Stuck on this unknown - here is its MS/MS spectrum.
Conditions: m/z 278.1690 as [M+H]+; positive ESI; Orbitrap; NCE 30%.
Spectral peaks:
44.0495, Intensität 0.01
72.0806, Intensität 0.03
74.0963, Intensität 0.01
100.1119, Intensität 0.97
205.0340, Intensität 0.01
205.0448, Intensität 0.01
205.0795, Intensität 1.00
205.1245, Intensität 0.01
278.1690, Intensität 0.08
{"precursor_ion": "C15H24N3S+", "fragments": "205.0795 C11H13N2S+, 100.1119 C6H14N+, 72.0806 C4H10N+", "formula": "C15H23N3S", "rdbe": "6", "smiles": "CCN(CC)CCNc1nc2c(C)ccc(C)c2s1"}
